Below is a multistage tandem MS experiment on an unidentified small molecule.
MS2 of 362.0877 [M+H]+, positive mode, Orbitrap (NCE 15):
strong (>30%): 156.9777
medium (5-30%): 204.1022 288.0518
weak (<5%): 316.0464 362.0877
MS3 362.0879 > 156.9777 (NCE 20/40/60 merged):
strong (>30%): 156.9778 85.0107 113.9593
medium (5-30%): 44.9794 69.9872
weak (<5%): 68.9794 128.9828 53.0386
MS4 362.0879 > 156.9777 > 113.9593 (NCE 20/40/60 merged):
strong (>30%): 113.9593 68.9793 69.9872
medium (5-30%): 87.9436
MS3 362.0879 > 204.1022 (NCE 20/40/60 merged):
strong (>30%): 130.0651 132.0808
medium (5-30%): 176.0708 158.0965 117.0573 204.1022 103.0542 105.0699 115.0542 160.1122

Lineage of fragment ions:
C18H20NO3S2+ -(C12H15NO2)-> C6H5OS2+ -(C2H3O)-> C4H2S2+
C18H20NO3S2+ -(C6H6OS2)-> C12H14NO2+
Formula	C18H19NO3S2
Class	Amino acids, peptides, and analogues
Smiles	CCOC(=O)C1Cc2ccccc2CN1C(=O)c1ccc(SC)s1
